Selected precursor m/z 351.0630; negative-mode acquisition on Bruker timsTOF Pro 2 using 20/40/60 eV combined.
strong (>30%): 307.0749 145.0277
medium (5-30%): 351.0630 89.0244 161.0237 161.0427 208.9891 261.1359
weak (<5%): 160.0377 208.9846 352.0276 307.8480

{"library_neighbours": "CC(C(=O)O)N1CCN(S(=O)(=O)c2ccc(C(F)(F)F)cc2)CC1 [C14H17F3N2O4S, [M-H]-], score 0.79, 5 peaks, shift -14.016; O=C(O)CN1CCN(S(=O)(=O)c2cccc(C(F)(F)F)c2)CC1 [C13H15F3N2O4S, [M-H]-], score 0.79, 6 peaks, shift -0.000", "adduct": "[M-H]-", "neutral_mass": "352.0705", "candidate_formulas": "C13H15F3N2O4S (-0.5 ppm), C10H16F4N2O5S (-3.8 ppm), C21H17ClOS (+4.0 ppm), C17H13N4O3P (-6.4 ppm); 134 CHNOPSFCl formulas within 10 ppm", "formula": "C13H15F3N2O4S", "fragments": "307.0749 C12H14F3N2O2S-; 208.9891 C7H4F3O2S-; 145.0277 C7H4F3-", "groups": "carboxylic acid; tertiary amine; sulfonamide; benzene ring; piperazine; trifluoromethyl", "smiles": "O=C(O)CN1CCN(S(=O)(=O)c2ccc(C(F)(F)F)cc2)CC1", "name": "2-{4-[4-(trifluoromethyl)benzenesulfonyl]piperazin-1-yl}acetic acid"}
